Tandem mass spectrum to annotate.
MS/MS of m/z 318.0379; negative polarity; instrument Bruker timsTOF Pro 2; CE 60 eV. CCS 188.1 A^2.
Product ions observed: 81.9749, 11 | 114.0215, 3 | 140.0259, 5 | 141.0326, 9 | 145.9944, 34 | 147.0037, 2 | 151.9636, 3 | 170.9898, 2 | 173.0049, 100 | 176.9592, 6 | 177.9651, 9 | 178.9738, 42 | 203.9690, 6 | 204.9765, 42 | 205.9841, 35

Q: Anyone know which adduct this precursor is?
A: [M-H]-
Q: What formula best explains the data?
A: C14H13N3O2S2
Q: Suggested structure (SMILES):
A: O=C(CC1CCCO1)Nc1nc2ccc3scnc3c2s1
